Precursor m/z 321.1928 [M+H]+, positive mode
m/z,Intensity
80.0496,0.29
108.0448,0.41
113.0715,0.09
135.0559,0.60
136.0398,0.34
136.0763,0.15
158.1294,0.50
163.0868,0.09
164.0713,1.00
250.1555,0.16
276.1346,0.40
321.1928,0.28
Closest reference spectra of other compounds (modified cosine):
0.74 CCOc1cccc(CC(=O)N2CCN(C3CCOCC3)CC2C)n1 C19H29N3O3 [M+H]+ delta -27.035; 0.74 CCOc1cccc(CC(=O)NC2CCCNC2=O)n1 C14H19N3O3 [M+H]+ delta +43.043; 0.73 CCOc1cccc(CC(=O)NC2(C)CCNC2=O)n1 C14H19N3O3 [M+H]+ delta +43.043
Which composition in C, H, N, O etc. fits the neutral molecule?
C16H24N4O3
Any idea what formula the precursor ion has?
C16H25N4O3+
Calc. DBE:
7
functional_groups:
amide; urea; pyridine; pyrrolidine
Give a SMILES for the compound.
CCNC(=O)N1CCC(NC(=O)Cc2cccc(OCC)n2)C1
MS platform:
Bruker timsTOF Pro 2
Energy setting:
stepped 20/40/60 eV
CCS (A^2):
176.2
